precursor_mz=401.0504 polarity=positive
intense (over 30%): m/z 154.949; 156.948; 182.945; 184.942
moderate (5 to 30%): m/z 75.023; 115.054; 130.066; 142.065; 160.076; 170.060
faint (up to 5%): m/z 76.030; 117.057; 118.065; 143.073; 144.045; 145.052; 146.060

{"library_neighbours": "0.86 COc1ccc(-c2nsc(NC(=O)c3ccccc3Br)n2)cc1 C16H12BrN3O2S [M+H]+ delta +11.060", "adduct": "[M+H]+", "formula": "C19H17BrN2O3", "fragments": "182.945 C7H4BrO+, 170.060 C11H8NO+, 160.076 C10H10NO+, 154.949 C6H4Br+, 130.066 C9H8N+", "smiles": "COC(=O)C(Cc1c[nH]c2ccccc12)NC(=O)c1ccccc1Br", "instrument": "Bruker timsTOF Pro 2", "collision_energy": "60 eV", "ccs": "176.1"}
